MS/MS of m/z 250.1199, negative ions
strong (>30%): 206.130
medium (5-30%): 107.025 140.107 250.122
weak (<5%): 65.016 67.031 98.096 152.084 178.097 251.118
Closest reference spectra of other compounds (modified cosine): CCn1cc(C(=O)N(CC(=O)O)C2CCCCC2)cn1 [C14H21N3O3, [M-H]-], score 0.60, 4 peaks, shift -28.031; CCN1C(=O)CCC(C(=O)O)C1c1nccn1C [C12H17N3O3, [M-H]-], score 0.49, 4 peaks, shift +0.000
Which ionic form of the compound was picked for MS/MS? [M-H]-
Neutral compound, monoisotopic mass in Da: 251.1270
Candidate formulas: C12H17N3O3 (+0.7 ppm), C10H22NO4P (-5.8 ppm), C12H20ClF2N (+7.7 ppm); 8 CHNOPSFCl formulas within 10 ppm
What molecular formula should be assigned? C12H17N3O3
Inferred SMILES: CCN(CC1CC1)C(=O)Cn1cc(C(=O)O)cn1
Instrument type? Bruker timsTOF Pro 2
CE: 20 eV
CCS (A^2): 165.6
